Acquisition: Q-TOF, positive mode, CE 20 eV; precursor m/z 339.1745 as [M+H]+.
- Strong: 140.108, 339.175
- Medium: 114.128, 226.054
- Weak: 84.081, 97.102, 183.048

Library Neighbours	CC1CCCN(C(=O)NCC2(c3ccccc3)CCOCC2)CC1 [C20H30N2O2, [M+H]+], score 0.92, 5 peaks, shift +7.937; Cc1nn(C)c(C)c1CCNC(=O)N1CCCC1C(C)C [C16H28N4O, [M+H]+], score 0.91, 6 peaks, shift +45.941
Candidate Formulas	C10H26N8OS2 (+0.4 ppm), C17H26N2O3S (+2.4 ppm), C10H23FN8O2S (+7.0 ppm); 43 CHNOPSFCl formulas within 10 ppm
Formula	C17H26N2O3S
Diagnostic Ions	84.081 = tetrahydropyridinium (piperidine type)
Smiles	C1CC(CC)CN(C(=O)NCCCS(=O)(=O)c2ccccc2)C1
